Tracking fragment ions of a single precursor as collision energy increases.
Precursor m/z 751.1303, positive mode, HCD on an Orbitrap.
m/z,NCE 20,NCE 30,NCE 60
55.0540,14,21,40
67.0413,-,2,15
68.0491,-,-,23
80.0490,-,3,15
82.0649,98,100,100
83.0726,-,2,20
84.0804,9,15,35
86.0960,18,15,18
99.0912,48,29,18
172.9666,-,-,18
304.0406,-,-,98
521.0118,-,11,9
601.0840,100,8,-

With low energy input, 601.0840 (C29H22Cl2F3N4OS+) is the prominent product ion; with high energy input, 82.0649 (C5H8N+) is.
adduct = [M+H]+
formula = C33H31Cl2F3N6O3S2
smiles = O=C(NN1CCCCC1)c1nn(-c2ccc(Cl)cc2Cl)c(-c2ccc(C#Cc3ccc(C(F)(F)F)cc3)s2)c1CNS(=O)(=O)N1CCCC1
name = CB1-IN-1
